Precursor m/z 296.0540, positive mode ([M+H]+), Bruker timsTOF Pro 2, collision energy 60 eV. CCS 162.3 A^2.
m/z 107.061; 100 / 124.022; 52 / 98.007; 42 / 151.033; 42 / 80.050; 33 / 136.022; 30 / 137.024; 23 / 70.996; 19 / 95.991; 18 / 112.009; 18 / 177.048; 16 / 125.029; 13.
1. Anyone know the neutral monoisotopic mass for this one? 295.0461
2. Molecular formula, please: C9H14FN3O3S2
3. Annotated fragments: 177.048 C9H9N2S+, 151.033 C7H7N2S+, 112.009 C4H4N2S+
4. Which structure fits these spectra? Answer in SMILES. Cc1nc(N2CC(F)CC2CO)sc1S(N)(=O)=O
